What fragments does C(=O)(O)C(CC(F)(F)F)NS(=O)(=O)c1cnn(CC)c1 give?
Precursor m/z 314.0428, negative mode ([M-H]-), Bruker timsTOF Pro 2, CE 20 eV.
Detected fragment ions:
159.0234	100
314.0439	31
95.0621	8
174.0345	5
139.0015	5
294.0370	3
270.0536	2
CCS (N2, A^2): 157.4
